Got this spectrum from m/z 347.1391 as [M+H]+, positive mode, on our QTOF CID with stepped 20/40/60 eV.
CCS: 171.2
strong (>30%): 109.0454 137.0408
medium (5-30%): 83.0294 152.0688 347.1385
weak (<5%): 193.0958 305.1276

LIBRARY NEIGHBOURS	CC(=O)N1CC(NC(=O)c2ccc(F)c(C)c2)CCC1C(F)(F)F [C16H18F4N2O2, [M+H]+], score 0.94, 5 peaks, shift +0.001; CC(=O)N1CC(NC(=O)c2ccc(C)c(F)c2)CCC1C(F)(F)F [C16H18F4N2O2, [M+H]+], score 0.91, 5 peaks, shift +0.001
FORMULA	C16H18F4N2O2
FRAGMENTS	193.0958 C8H12F3N2+; 152.0688 C6H9F3N+
GROUPS	amide; benzene ring; piperidine; trifluoromethyl; aryl fluoride
SMILES	CC(=O)NC1CCC(C(F)(F)F)N(C(=O)c2cc(C)cc(F)c2)C1
